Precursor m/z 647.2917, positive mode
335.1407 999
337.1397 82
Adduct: [2M+Na]+
Formula: C15H24N2O3S
Instrument: Bruker timsTOF Pro 2
Collision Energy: 20/40/60 eV combined
Ccs: 241.5
